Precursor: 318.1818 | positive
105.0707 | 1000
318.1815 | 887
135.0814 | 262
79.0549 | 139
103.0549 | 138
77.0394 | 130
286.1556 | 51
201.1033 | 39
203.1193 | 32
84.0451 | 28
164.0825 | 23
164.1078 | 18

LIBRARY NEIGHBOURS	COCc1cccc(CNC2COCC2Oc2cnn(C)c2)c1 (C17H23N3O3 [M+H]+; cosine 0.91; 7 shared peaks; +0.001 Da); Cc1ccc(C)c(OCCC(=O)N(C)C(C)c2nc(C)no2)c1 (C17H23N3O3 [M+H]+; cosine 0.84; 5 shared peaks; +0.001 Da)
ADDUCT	[M+H]+
FORMULA	C17H23N3O3
FRAGMENTS	286.1556 C16H20N3O2+; 135.0814 C9H11O+; 105.0707 C8H9+; 103.0549 C8H7+; 79.0549 C6H7+; 77.0394 C6H5+
NEUTRAL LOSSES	CH4O (methanol) to 286.1556
RDBE	8
SMILES	COCc1cccc(CN2CC(O)C(Oc3cnn(C)c3)C2)c1
INSTRUMENT	Bruker timsTOF Pro 2
COLLISION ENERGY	stepped 20/40/60 eV
CCS	181.4
